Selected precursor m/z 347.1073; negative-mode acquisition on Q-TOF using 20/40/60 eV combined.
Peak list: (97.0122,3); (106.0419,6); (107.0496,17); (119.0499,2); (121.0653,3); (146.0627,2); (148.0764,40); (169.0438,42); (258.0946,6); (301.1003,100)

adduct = [M+HCOO]-
neutral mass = 302.1089
precursor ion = C17H19N2O4S-
fragments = 301.1003 C16H17N2O2S-, 258.0946 C15H16NOS-, 169.0438 C7H9N2OS-, 148.0764 C9H10NO-, 121.0653 C8H9O-, 107.0496 C7H7O-, 106.0419 C7H6O-, 97.0122 C5H5S-
neutral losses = CH2O2 (formic acid from the adduct) to 301.1003
formula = C16H18N2O2S
rdbe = 9
groups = urea, benzene ring, thiophene
smiles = Cc1ccsc1CNC(=O)NC1COc2ccccc2C1
